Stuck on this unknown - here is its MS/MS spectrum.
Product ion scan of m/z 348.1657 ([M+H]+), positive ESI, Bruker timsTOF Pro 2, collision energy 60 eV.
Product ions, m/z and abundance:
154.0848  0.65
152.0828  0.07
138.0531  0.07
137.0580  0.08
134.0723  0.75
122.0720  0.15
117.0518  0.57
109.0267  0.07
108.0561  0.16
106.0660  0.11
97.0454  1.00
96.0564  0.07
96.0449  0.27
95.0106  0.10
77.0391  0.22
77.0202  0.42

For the [M+H]+ case the neutral comes to 348.1657 - 1.0073 = 347.1584 Da.
Taking C14H20F3N5O2 from the 48 candidates at 10 ppm (+4.4 ppm error, RDBE 6).
Here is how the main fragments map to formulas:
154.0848 C6H11F3N+, loss of C8H10N4O2
117.0518 C6H7F2+, loss of C8H14FN5O2
108.0561 C5H6N3+, loss of C9H15F3N2O2
96.0449 C5H6NO+, loss of C9H15F3N4O
77.0202 C3H3F2+, loss of C11H18FN5O2
Interpreted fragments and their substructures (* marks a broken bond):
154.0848 *N1CCCC(C(F)(F)F)C1
Pretty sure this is O=C(NCc1nnc(C2CCCO2)[nH]1)N1CCCC(C(F)(F)F)C1 - formula checks out as C14H20F3N5O2.
